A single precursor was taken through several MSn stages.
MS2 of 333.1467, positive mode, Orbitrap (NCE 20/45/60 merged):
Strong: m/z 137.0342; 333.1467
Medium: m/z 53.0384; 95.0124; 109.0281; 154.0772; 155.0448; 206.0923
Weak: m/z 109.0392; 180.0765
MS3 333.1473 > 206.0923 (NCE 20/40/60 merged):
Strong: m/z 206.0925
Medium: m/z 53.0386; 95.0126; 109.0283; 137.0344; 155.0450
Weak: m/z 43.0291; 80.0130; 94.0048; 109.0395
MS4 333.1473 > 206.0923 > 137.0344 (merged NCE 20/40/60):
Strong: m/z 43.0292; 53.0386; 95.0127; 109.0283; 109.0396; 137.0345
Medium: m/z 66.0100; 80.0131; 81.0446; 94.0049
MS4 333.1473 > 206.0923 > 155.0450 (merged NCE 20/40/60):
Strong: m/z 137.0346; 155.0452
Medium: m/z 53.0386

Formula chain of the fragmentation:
C15H18FN6O2+ -(C5H6FN3)-> C10H12N3O2+ -(C4H7N)-> C6H5N2O2+
- The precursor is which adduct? [M+H]+
- what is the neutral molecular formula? C15H17FN6O2
- Structure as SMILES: Cc1ncnc(N2CCN(C(=O)c3ccc(=O)n(C)n3)CC2)c1F
